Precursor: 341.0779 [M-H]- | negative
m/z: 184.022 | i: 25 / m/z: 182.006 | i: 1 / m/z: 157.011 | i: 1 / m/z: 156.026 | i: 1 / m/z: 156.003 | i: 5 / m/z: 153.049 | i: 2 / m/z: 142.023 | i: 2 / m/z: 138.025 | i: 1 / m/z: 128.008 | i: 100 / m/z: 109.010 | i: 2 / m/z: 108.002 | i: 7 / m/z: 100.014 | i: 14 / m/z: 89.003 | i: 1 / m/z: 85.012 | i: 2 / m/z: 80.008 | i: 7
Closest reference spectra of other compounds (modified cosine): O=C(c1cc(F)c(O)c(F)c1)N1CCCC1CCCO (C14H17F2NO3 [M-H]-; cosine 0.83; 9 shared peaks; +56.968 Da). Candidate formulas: C17H14N2O6 (0.0 ppm), C15H16F2N2O3S (+0.6 ppm), C15H14ClF3N4 (-2.1 ppm); 103 CHNOPSFCl formulas within 10 ppm. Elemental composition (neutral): C15H16F2N2O3S. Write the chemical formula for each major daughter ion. 156.003 C7H2F2O2-, 128.008 C6H2F2O-, 108.002 C6HFO-, 100.014 C5H2F2-. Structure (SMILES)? COC(C)c1nc(CN(C)C(=O)c2cc(F)c(O)c(F)c2)cs1. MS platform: Bruker timsTOF Pro 2. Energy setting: 60 eV. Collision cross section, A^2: 184.8.
